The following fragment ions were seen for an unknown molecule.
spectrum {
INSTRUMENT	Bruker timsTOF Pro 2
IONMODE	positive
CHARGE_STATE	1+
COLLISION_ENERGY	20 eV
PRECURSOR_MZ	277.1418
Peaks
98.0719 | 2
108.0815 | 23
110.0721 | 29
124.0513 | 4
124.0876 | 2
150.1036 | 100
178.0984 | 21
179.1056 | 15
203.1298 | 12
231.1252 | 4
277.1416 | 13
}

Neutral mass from [M+H]+: 277.1418 - 1.0073 = 276.1345 Da.
10 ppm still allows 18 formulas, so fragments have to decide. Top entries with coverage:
C9H17FN6O3 -0.3 ppm, 90%
C12H16N6O2 +3.8 ppm, 100%
C7H14F2N10 -9.3 ppm, 88%
Going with C12H16N6O2 here - most fragments fit it, +3.8 ppm off, RDBE 8.
Can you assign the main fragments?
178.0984 C9H12N3O+, loss of C3H5N3O
150.1036 C8H12N3+, loss of C4H5N3O2
124.0513 C5H6N3O+, loss of C7H11N3O
110.0721 C5H8N3+, loss of C7H9N3O2
We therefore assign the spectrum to Cn1ccc(N2CCCC(n3cc(CO)nn3)C2=O)n1, a compound of formula C12H16N6O2.
Chiral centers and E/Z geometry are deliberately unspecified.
